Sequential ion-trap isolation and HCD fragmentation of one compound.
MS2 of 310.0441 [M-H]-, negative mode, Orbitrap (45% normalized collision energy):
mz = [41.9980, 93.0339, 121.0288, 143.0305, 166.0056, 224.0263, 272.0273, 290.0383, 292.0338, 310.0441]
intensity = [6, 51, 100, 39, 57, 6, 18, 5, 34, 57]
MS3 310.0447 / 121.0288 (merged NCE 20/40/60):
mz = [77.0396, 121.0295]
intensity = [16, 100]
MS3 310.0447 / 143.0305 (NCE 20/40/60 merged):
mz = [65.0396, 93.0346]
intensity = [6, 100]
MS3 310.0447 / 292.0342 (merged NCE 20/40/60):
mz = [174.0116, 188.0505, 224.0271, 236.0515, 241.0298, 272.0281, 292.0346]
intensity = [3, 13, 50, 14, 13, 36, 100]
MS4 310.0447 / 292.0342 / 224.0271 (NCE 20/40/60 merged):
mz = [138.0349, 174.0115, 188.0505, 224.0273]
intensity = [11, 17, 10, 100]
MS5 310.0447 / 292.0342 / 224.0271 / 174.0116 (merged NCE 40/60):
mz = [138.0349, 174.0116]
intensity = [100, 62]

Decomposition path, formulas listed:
C15H11ClF2NO2-, minus C8H6ClF2N gives C7H5O2-
C15H11ClF2NO2-, minus H2O gives C15H9ClF2NO-, minus CH2F2O gives C14H7ClN-, minus C4H2 gives C10H5ClN-
formula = C15H12ClF2NO2
smiles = Cc1ccc(Cl)cc1NC(=O)c1ccc(OC(F)F)cc1
